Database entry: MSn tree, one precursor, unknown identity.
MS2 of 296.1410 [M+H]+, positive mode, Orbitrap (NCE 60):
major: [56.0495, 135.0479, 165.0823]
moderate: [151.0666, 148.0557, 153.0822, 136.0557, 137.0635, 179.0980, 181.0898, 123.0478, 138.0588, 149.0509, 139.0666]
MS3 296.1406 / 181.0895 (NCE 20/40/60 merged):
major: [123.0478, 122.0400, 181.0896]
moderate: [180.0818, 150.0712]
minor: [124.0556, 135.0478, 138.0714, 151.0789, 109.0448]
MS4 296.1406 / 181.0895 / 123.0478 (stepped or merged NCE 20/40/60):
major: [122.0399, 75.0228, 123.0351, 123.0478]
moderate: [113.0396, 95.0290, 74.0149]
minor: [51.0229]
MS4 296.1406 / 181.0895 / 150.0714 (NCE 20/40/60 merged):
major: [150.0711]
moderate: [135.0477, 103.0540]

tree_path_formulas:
C14H19FN3O3+, minus C4H7N2O2 gives C10H12FNO+, minus C3H6O gives C7H6FN+
C14H19FN3O3+, minus C4H7N2O2 gives C10H12FNO+, minus CH3O gives C9H9FN+
What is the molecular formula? C14H18FN3O3. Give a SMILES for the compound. C1(CN)CN(c2ccc(N3CCOCC3)c(F)c2)C(=O)O1.
